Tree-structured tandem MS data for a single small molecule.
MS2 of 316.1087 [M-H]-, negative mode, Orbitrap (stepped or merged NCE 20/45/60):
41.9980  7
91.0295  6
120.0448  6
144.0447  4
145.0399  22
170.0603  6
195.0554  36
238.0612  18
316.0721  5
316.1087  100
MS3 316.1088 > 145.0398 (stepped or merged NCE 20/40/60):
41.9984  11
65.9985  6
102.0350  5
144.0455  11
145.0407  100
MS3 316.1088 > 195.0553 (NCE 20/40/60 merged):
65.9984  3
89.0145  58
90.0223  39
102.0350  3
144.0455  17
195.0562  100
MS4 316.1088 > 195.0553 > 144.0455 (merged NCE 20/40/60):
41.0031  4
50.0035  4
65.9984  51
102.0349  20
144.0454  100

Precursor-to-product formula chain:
C19H14N3O2- -(C7H7NO)-> C12H7N2O- -(C3HN)-> C9H6NO-
Formula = C19H15N3O2
Smiles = O=C(Nc1cccc(NC(=O)c2ccccc2)n1)c1ccccc1
